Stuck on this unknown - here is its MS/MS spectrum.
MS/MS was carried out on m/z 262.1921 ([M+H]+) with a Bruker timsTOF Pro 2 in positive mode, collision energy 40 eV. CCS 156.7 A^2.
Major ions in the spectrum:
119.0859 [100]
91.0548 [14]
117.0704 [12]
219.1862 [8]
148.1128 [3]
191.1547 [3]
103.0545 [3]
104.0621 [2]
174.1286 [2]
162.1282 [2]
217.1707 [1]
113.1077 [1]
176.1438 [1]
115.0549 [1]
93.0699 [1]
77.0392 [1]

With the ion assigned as [M+H]+, the free molecule has mass 262.1921 - 1.0073 = 261.1848.
Even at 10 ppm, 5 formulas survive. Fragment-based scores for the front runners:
C12H24FN3O2 -1.7 ppm, 2%
C15H23N3O +2.7 ppm, 100%
C8H20FN9 +8.6 ppm, 82%
Assigning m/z 219.1862 as C14H23N2+ works for C15H23N3O; the same peak has no subformula in C8H20FN9.
Fragments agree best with C15H23N3O, which has 6 rings plus double bonds and a +2.7 ppm error.
MS2 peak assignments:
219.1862 C14H23N2+, loss of isocyanic acid (CHNO)
148.1128 C10H14N+, loss of C5H10N2O
119.0859 C9H11+, loss of C6H13N3O
117.0704 C9H9+, loss of C6H15N3O
91.0548 C7H7+, loss of C8H17N3O; benzyl/tropylium
Portions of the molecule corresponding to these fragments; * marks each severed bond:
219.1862 *N1CCCN(CCc2ccc(C)cc2)CC1
119.0859 *CCc1ccc(C)cc1
117.0704 *CCc1ccc(C)cc1
91.0548 *c1ccc(C)cc1
Final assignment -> 4-[2-(4-methylphenyl)ethyl]-1,4-diazepane-1-carboxamide, C15H23N3O, Cc1ccc(CCN2CCCN(C(N)=O)CC2)cc1
